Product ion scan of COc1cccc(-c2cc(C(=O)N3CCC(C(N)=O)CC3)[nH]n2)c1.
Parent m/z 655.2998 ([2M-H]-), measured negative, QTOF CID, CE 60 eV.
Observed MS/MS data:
mz,intensity,formula
173.072,10,C10H9N2O-
216.080,3,C11H10N3O2-
284.142,12,C16H18N3O2-
309.136,4,C17H17N4O2-
310.120,23,C17H16N3O3-
327.148,100,C17H19N4O3-
